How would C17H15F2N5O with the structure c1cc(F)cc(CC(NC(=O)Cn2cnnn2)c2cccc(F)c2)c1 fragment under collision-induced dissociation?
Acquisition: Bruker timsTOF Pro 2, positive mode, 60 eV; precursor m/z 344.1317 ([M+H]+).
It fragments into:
s, 30-100%: 101.039 [C8H5+], 121.045, 176.063, 196.069
m, 5-30%: 75.023 [C6H3+], 151.055, 177.070 [C14H9+], 201.051
